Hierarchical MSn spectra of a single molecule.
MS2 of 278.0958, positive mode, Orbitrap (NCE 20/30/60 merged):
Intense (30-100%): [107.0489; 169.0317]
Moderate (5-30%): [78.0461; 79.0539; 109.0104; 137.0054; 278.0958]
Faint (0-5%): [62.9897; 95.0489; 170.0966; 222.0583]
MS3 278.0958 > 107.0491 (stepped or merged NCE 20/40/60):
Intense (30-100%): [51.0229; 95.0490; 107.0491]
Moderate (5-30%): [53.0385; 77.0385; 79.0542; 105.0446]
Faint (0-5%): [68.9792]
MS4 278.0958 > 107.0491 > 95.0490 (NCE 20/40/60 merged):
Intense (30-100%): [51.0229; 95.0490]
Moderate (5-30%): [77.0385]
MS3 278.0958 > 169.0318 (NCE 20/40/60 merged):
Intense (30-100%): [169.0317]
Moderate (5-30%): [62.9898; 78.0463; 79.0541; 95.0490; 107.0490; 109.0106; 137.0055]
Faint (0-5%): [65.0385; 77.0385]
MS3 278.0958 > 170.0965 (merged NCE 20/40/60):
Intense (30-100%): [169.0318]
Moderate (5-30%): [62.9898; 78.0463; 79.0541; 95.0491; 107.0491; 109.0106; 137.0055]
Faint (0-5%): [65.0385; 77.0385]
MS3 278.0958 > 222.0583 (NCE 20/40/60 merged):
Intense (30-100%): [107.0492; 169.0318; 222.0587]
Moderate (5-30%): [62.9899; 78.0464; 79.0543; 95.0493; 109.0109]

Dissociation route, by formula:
C13H16N3O2S+ -(C5H7N3)-> C8H9O2S+
C13H16N3O2S+ -(C2H4N2)-> C11H12NO2S+
PRECURSOR_TYPE: [M+H]+
Formula: C13H15N3O2S
In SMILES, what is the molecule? CS(=O)(=O)c1ccccc1Cn1cc(C2CC2)nn1
